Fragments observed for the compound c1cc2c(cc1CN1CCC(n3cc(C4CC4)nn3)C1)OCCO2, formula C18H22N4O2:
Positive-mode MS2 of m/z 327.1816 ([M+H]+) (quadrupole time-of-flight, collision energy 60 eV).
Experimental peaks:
77.039 51 C6H5+
91.055 14 C7H7+
93.071 10 C7H9+
105.034 25 C7H5O+
121.065 23 C8H9O+
123.045 75 C7H7O2+
131.050 12 C9H7O+
149.060 100 C9H9O2+
